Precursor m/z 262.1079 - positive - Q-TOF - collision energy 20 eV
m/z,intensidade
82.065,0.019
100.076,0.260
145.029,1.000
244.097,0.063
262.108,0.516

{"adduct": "[M+H]+", "neutral_mass": "261.1001", "precursor_ion": "C14H16NO4+", "fragments": "244.097 C14H14NO3+; 145.029 C9H5O2+; 100.076 C5H10NO+", "neutral_losses": "H2O (water) to 244.097", "formula": "C14H15NO4", "rdbe": "8", "groups": "amide, alcohol, benzene ring, pyrrolidine, furan", "smiles": "O=C(c1coc2ccccc12)N1CC(O)CC1CO", "name": "(3R,5S)-1-(1-benzofuran-3-carbonyl)-5-(hydroxymethyl)pyrrolidin-3-ol"}
